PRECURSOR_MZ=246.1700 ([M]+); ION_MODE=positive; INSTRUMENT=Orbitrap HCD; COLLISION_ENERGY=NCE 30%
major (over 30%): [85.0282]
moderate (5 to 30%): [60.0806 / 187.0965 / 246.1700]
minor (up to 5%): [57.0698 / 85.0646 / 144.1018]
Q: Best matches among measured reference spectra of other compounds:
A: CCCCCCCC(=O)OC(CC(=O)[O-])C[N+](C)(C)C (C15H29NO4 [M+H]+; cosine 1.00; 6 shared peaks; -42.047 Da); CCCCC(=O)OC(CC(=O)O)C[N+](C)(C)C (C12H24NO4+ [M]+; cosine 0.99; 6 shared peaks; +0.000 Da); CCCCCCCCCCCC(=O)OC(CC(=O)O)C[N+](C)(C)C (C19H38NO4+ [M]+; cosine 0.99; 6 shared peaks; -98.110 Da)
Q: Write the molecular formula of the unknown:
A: C12H24NO4+
Q: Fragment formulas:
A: 187.0965 C9H15O4+, 85.0646 C5H9O+, 85.0282 C4H5O2+, 60.0806 C3H10N+
Q: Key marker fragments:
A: 85.0282 = acylcarnitine marker; 60.0806 = protonated trimethylamine; 57.0698 = butyl cation
Q: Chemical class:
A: Quaternary ammonium salts
Q: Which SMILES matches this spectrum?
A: CC(C)CC(=O)OC(CC(=O)O)C[N+](C)(C)C
Q: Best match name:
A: isovaleryl-l-carnitine
Q: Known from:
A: Panax ginseng
